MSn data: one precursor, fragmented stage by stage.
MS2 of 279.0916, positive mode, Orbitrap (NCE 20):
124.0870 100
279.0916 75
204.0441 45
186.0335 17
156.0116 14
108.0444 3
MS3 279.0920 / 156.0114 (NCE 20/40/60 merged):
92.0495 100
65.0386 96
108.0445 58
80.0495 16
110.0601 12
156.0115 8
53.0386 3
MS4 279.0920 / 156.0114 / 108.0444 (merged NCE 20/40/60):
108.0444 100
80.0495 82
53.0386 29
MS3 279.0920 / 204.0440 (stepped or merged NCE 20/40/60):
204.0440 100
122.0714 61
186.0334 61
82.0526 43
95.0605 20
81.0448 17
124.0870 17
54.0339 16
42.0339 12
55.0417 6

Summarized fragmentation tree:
C12H15N4O2S+, minus C6H9N3 gives C6H6NO2S+, minus OS gives C6H6NO+
adduct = [M+H]+
formula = C12H14N4O2S
smiles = Cc1cc(NS(=O)(=O)c2ccc(N)cc2)nc(C)n1
name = Sulfisomidine
